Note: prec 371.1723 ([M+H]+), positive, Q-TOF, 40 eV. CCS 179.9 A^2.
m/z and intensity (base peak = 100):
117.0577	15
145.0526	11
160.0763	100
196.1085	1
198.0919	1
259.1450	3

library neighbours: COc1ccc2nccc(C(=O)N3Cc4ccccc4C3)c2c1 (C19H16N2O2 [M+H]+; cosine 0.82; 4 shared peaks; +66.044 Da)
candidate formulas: C18H30Cl2F2O (+2.3 ppm), C19H22N4O4 (+2.5 ppm), C16H26ClF3N2O2 (+4.1 ppm), C8H23F4N8O2P (+8.8 ppm); 76 CHNOPSFCl formulas within 10 ppm
formula: C19H22N4O4
precursor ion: C19H23N4O4+
fragments: 160.0763 C10H10NO+, 117.0577 C8H7N+
smiles: n1(CC(=O)N2CC(OC)CC2c2nnc(C)o2)ccc2cc(OC)ccc21
name: 2-(5-methoxy-1H-indol-1-yl)-1-[(2R,4R)-4-methoxy-2-(5-methyl-1,3,4-oxadiazol-2-yl)pyrrolidin-1-yl]ethan-1-one
